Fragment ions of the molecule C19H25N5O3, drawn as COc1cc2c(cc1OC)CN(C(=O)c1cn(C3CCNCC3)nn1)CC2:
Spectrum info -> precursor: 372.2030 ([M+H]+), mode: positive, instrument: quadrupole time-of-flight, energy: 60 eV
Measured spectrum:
82.066: 470
84.082: 1000
131.074: 398
146.073: 291
147.068: 248
148.076: 743
150.067: 248
160.077: 456
165.092: 443
176.071: 978
177.078: 551
192.103: 563
